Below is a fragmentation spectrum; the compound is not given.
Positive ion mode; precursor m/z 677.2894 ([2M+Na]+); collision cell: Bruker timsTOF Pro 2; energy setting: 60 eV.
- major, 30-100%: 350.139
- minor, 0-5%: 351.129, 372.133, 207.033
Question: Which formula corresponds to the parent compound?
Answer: C17H18FN5O
Question: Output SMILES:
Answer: Cc1nn(C)c(C)c1C(=O)NCc1ccn(-c2ccc(F)cc2)n1
